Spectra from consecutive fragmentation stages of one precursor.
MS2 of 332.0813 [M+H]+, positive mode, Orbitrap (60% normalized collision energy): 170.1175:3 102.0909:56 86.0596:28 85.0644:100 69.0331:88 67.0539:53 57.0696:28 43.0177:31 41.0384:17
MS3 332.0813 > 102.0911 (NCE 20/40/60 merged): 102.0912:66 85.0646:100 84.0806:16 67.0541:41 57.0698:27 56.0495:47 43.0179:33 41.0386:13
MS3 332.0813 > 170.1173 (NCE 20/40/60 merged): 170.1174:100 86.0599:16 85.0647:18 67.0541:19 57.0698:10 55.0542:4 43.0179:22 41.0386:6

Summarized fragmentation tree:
C15H20Cl2NO3+ -(C10H8Cl2O2)-> C5H12NO+
C15H20Cl2NO3+ -(C6H4Cl2O)-> C9H16NO2+
FORMULA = C15H19Cl2NO3
SMILES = O=C(CCCOc1ccc(Cl)cc1Cl)NCC1CCCO1
